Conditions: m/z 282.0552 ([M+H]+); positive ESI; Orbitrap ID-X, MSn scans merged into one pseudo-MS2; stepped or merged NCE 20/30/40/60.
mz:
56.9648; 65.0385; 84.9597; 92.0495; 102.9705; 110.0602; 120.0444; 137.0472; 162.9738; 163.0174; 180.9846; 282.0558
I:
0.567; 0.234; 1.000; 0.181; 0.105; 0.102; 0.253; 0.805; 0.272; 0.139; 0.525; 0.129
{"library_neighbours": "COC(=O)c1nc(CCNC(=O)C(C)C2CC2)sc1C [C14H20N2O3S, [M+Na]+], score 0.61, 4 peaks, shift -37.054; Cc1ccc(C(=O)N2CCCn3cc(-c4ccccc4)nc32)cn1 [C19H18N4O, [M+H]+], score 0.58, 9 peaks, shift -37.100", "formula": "C11H11N3O4S", "fragments": "137.0472 C7H7NO2+; 120.0444 C7H6NO+; 110.0602 C6H8NO+; 92.0495 C6H6N+", "smiles": "n1c(S(=O)(=O)Nc2cccc(C(=O)O)c2)ccn1C"}
